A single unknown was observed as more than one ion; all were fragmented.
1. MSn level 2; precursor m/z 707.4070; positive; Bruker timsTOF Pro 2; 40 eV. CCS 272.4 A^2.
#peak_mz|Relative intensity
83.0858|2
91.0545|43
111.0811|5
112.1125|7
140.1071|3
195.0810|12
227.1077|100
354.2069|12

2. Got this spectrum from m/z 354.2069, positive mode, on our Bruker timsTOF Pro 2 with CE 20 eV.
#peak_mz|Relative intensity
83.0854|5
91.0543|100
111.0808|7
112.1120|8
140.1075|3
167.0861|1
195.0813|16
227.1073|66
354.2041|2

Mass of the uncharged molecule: 353.1999 from 707.4070 as [2M+H]+; 353.1996 from 354.2069 as [M+H]+.
Q: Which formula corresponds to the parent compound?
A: C22H27NO3
Q: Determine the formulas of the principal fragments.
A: from the [2M+H]+ precursor, 354.2069 C22H28NO3+, 227.1077 C15H15O2+, 195.0810 C14H11O+, 112.1125 C7H14N+, 91.0545 C7H7+
Q: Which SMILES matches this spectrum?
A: COc1cc(CNC(=O)C2CCCCC2)ccc1OCc1ccccc1
